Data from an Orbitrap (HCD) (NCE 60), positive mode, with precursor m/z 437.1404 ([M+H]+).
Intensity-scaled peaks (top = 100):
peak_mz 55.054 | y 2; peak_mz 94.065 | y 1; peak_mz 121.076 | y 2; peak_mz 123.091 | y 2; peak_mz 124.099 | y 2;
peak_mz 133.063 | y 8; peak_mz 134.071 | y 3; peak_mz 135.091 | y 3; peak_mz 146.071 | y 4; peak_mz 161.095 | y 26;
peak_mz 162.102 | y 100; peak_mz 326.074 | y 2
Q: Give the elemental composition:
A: C20H25ClN4O3S
Q: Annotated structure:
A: CCn1c(CNC(=O)C2CCC2)nc2c1CN(S(=O)(=O)c1ccc(Cl)cc1)CC2
